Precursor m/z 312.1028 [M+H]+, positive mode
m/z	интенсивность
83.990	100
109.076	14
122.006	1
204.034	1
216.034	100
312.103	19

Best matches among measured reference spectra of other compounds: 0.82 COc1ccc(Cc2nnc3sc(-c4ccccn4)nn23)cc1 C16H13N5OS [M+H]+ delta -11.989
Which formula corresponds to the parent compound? C14H13N7S
Precursor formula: C14H14N7S+
Formula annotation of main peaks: 216.034 C9H6N5S+; 109.076 C6H9N2+
Please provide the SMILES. Cc1cc(C)n(Cc2nnc3sc(-c4ccncc4)nn23)n1
Instrument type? Orbitrap ID-X
Energy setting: 30% (normalized)
